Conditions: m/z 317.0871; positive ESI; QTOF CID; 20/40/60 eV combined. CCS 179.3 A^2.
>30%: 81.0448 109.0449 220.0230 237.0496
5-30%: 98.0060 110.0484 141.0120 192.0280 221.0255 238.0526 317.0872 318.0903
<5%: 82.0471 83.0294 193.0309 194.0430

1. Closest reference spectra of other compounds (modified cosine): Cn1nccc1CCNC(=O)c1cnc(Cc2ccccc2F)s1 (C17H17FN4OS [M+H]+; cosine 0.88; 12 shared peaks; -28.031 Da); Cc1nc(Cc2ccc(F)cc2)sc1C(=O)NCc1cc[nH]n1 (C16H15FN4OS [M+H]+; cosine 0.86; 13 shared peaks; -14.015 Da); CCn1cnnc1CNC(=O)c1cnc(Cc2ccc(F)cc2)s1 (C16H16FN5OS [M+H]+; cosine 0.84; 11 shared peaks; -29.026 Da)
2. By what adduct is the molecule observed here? [M+H]+
3. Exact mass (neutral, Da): 316.0794
4. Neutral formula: C15H13FN4OS
5. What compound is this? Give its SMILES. O=C(NCc1cc[nH]n1)c1cnc(Cc2ccc(F)cc2)s1
